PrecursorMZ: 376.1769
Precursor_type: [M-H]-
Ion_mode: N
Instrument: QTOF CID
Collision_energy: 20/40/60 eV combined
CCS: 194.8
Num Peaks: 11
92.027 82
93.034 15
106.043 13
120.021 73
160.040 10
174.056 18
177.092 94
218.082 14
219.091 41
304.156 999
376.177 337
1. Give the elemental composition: C20H27NO6
2. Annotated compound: 3-[N-(oxan-4-yl)-1-{4-[(oxolan-2-yl)methoxy]phenyl}formamido]propanoic acid
3. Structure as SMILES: c1cc(OCC2CCCO2)ccc1C(=O)N(CCC(=O)O)C1CCOCC1
